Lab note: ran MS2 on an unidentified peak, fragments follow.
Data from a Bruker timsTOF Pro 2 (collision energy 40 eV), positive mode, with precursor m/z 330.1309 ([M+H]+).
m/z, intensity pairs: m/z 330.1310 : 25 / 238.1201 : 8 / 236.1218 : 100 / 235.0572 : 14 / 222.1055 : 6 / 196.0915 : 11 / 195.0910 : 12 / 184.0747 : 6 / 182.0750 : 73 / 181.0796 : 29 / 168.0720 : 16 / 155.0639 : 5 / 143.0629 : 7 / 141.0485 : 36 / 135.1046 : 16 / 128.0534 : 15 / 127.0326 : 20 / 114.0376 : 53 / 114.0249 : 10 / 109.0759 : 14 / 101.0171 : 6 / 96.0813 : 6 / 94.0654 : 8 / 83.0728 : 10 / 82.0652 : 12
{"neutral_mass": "329.1232", "precursor_ion": "C14H24N3O2S2+", "formula": "C14H23N3O2S2", "smiles": "CCS(=O)(=O)C1CCN(c2nc(C3CCCC3)ns2)CC1"}
